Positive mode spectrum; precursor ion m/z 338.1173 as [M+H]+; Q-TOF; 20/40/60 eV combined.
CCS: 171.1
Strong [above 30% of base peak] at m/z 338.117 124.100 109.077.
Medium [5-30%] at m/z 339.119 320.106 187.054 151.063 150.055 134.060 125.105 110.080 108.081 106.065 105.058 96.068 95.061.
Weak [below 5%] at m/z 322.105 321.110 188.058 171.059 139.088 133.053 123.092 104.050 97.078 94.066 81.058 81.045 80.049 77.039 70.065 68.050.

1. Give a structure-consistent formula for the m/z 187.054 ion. C7H11N2O2S+
2. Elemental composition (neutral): C15H19N3O4S
3. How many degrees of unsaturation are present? 8
4. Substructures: carboxylic acid, aniline nitrogen, sulfonamide, benzene ring, pyrazole
5. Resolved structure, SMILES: CCn1nc(C)c(S(=O)(=O)Nc2cccc(C(=O)O)c2C)c1C
6. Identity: 3-(1-ethyl-3,5-dimethyl-1H-pyrazole-4-sulfonamido)-2-methylbenzoic acid
